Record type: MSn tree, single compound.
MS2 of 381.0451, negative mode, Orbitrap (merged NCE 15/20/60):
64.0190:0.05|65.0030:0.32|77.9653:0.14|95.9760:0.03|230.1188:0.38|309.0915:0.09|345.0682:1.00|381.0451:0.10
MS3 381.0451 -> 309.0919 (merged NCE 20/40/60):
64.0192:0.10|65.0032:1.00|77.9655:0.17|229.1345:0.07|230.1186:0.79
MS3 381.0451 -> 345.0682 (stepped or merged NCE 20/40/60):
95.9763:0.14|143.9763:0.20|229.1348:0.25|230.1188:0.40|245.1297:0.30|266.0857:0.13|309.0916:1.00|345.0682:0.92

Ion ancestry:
C14H19Cl2N2O4S- -(Cl2H2)-> C14H17N2O4S-
C14H19Cl2N2O4S- -(ClH)-> C14H18ClN2O4S-
Q: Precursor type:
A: [M+Cl]-
Q: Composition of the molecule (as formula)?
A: C14H19ClN2O4S
Q: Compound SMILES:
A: CC(NC(=O)c1cc(S(N)(=O)=O)c(Cl)o1)C1CC2CCC1C2
